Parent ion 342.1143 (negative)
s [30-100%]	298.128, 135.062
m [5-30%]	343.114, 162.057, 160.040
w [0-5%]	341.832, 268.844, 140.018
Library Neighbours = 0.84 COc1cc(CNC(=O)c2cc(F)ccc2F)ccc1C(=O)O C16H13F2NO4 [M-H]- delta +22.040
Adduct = [M-H]-
Candidate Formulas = C19H18FNO4 (-1.2 ppm), C12H15F2N7O3 (+3.3 ppm), C14H21F4NO2S (-3.9 ppm), C8H19F5N5O2P (+5.6 ppm), C19H21NO3S (-7.7 ppm); 67 CHNOPSFCl formulas within 10 ppm
Formula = C19H18FNO4
Fragments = 298.128 C18H17FNO2-; 160.040 C9H6NO2-; 135.062 C9H8F-
Neutral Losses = CO2 (carbon dioxide) to 298.128
Groups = carboxylic acid; amide; methoxy; benzene ring; aryl fluoride
Smiles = c1(CNC(=O)C2(c3cccc(F)c3)CC2)ccc(C(=O)O)c(OC)c1
Instrument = Bruker timsTOF Pro 2
Collision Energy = 20/40/60 eV combined
Ccs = 200.6
